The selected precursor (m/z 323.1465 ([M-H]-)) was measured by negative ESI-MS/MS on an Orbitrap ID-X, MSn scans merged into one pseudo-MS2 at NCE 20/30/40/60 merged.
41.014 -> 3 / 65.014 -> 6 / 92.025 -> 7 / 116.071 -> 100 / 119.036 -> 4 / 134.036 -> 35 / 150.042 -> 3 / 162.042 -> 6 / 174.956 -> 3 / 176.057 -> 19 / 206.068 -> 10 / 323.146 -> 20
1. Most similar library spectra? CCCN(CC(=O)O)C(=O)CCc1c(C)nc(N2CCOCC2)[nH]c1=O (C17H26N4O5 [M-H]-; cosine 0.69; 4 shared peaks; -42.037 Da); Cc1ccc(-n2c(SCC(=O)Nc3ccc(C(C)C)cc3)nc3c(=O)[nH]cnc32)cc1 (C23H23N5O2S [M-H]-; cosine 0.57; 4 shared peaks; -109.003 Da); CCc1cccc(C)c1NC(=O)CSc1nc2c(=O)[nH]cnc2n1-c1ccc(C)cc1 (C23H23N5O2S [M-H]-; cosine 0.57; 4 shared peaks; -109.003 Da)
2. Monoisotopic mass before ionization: 324.1546
3. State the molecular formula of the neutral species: C13H20N6O4
4. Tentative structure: CC(C)C(N)C(=O)OCCOCn1cnc2c(=O)nc(N)[nH]c21
5. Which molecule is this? Valacyclovir
